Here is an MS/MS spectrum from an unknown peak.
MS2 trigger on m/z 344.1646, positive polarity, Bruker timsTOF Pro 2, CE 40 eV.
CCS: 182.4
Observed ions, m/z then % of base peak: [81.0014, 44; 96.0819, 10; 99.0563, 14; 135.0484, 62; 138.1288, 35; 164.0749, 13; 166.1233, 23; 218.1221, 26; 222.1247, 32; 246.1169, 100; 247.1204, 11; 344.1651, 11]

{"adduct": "[M+H]+", "formula": "C15H25N3O4S", "smiles": "CS(=O)(=O)CC(C)CN1CCC(C(=O)Nc2cc(C)on2)CC1"}
